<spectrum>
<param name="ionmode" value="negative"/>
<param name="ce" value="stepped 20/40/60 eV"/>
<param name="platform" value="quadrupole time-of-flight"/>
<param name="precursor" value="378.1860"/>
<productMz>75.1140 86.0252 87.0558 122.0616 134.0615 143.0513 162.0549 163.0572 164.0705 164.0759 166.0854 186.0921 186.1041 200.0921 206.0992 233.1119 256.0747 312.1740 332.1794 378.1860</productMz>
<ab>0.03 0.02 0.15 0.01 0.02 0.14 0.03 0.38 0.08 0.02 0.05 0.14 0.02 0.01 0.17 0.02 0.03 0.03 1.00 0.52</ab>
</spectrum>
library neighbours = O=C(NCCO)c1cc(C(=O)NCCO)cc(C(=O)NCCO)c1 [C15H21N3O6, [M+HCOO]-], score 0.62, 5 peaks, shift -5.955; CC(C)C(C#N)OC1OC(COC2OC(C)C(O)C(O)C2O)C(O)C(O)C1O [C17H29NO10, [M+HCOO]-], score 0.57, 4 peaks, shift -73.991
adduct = [M+HCOO]-
formula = C15H25F2N3O3
fragments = 332.1794 C15H24F2N3O3-, 206.0992 C12H13FNO-, 164.0705 C9H10NO2-, 163.0572 C7H9F2O2-, 87.0558 C3H7N2O-
smiles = CN(CC(N)=O)CC1CN(C(=O)C2CCC(F)(F)CC2)CCO1
